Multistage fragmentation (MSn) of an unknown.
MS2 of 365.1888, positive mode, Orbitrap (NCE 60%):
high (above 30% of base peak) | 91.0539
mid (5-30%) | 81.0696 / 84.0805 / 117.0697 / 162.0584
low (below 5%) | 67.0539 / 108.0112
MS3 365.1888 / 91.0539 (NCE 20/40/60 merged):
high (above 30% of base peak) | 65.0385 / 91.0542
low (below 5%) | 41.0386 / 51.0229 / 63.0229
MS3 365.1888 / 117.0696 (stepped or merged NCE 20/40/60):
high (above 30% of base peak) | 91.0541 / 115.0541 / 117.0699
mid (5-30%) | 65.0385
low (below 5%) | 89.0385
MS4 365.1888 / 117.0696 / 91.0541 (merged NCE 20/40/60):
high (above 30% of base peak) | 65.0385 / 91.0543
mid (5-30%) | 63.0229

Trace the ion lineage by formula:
C19H29N2O3S+, minus C12H22N2O3S gives C7H7+
C19H29N2O3S+, minus C10H20N2O3S gives C9H9+, minus C2H2 gives C7H7+
Which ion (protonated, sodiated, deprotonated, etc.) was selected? [M+H]+
Anyone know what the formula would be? C19H28N2O3S
Output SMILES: CS(=O)(=O)N1CCCC1CNC(=O)C1CCC(c2ccccc2)CC1
